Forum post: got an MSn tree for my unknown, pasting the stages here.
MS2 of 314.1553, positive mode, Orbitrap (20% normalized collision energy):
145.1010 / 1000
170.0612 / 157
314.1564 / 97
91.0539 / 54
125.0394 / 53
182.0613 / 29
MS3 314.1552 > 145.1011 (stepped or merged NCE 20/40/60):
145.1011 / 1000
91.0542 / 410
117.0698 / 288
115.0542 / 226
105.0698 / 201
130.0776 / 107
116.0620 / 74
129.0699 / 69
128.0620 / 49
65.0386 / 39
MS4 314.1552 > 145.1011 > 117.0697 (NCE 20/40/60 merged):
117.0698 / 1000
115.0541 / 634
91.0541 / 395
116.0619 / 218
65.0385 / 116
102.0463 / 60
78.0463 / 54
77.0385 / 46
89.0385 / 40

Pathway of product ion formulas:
C19H21FNO2+ -(C8H8FNO2)-> C11H13+ -(C2H4)-> C9H9+
adduct	[M+H-H2O]+
formula	C19H22FNO3
smiles	CC(O)(CCc1ccccc1)CNC(=O)COc1ccc(F)cc1
